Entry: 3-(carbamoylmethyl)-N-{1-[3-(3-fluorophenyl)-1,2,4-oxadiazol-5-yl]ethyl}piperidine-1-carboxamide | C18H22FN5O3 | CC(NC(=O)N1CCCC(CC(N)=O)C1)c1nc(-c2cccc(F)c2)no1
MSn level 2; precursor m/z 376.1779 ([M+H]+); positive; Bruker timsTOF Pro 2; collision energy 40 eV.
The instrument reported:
strong (> 30 %) at m/z 126.0917 [C7H12NO+].
medium (5–30 %) at m/z 81.0704 [C6H9+] 109.0650 [C7H9O+] 124.0756 [C7H10NO+] 152.0707 [C8H10NO2+] 169.0979.
weak (≤ 5 %) at m/z 79.0549 83.0502 [C5H7O+] 83.0862 [C6H11+] 84.0812 [C5H10N+] 95.0498 108.0823 143.1176 [C7H15N2O+].
